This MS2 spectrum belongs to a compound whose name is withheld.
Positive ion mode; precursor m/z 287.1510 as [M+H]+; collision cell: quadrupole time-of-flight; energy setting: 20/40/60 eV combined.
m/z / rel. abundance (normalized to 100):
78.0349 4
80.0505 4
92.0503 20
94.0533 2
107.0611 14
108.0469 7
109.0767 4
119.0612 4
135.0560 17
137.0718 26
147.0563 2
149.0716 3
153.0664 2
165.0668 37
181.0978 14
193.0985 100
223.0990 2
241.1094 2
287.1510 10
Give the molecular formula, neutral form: C15H18N4O2
Structure, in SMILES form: CCOC(=O)c1cccnc1N(C)CCc1cnccn1
